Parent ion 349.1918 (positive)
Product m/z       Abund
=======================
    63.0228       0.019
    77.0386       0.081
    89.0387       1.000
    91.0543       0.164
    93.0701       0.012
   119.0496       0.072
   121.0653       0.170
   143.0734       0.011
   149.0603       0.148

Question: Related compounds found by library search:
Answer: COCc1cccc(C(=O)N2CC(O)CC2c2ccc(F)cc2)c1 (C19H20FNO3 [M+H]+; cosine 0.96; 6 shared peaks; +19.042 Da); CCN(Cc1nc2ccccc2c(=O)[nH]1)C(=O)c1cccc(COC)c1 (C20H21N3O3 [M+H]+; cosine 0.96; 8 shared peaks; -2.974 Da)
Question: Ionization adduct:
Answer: [M+H]+
Question: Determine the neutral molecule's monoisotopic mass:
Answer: 348.1838
Question: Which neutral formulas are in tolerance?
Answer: C16H30Cl2N4 (-0.7 ppm), C22H24N2O2 (+2.1 ppm), C17H22F2N6 (-8.3 ppm), C27H24 (-9.4 ppm); 41 CHNOPSFCl formulas within 10 ppm
Question: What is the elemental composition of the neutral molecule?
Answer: C22H24N2O2
Question: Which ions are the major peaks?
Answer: 149.0603 C9H9O2+; 121.0653 C8H9O+; 119.0496 C8H7O+; 91.0543 C7H7+; 89.0387 C7H5+; 77.0386 C6H5+
Question: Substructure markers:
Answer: 91.0543 = benzyl/tropylium; 77.0386 = phenyl
Question: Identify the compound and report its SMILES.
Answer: COCc1cccc(C(=O)N2CCC(c3cc4ccccc4[nH]3)CC2)c1
Question: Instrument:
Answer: Bruker timsTOF Pro 2
Question: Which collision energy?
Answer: 60 eV
Question: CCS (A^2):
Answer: 188.7
